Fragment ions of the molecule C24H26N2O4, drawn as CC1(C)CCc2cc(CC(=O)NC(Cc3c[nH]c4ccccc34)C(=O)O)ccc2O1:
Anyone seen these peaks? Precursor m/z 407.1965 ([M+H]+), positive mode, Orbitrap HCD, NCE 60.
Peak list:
(175.1114 100.0%)(C12H15O+) (146.0596 70.9%)(C9H8NO+) (157.1007 30.4%)(C12H13+) (188.0701 28.2%)(C11H10NO2+) (133.0643 28.1%)(C9H9O+) (159.0912 24.0%)(C10H11N2+) (132.0804 15.1%)(C9H10N+) (144.0804 14.8%)(C10H10N+)
